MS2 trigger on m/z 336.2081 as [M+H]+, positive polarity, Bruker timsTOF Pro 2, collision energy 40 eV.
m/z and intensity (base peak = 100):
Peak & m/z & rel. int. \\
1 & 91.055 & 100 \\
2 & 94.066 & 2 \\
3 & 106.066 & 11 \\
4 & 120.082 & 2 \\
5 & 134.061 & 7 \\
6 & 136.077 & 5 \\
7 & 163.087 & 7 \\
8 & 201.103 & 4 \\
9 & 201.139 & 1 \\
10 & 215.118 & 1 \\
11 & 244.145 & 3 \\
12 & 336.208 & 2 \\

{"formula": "C21H25N3O", "smiles": "CCc1ccnc(C(=O)N2CC3CN(Cc4ccccc4)CC3C2)c1"}
